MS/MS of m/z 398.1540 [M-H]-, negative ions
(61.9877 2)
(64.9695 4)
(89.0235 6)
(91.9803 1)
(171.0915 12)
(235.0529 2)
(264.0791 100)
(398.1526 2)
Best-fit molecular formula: C21H25N3O3S. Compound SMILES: COc1ccc(CCS(=O)(=O)NCCc2ccc(-c3ccnn3C)cc2)cc1. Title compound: 2-(4-methoxyphenyl)-N-{2-[4-(1-methyl-1H-pyrazol-5-yl)phenyl]ethyl}ethane-1-sulfonamide. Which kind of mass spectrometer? Orbitrap ID-X. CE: NCE 15%.
